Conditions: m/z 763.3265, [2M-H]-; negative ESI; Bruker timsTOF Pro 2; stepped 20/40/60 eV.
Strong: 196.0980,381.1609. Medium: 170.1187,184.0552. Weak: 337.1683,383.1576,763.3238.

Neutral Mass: 382.1675
Formula: C17H26N4O4S
Fragments: 196.0980 C10H14NO3-; 184.0552 C7H10N3OS-; 170.1187 C9H16NO2-
Smiles: CC(NC(=O)Nc1nnc(C2CCOCC2)s1)C1CC(C(=O)O)C1(C)C
